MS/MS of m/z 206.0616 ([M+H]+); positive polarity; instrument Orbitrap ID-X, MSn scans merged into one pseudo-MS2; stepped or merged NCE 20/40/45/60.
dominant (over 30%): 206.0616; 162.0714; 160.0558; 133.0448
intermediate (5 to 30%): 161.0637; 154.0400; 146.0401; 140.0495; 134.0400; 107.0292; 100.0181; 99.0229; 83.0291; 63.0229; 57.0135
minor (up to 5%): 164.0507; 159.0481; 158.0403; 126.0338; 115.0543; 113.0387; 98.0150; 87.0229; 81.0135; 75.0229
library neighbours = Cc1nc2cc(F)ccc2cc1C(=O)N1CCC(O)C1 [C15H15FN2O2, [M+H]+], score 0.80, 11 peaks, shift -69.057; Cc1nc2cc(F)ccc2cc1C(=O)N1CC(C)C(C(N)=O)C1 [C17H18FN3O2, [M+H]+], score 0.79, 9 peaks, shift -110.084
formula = C11H8FNO2
fragments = 162.0714 C10H9FN+, 160.0558 C10H7FN+, 146.0401 C9H5FN+
neutral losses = CO2 (carbon dioxide) to 162.0714; CH2O2 (formic acid (or H2O + CO)) to 160.0558
smiles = Cc1nc2cc(F)ccc2cc1C(=O)O
name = 7-fluoro-2-methylquinoline-3-carboxylic acid
